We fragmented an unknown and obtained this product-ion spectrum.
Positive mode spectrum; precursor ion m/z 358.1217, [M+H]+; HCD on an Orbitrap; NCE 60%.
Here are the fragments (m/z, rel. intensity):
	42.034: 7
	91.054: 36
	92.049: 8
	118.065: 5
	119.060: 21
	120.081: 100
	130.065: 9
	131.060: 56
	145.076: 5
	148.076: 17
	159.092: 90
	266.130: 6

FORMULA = C18H19N3O3S
SMILES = CN(C(=O)CN1c2ccccc2N(C2CC2)S1(=O)=O)c1ccccc1
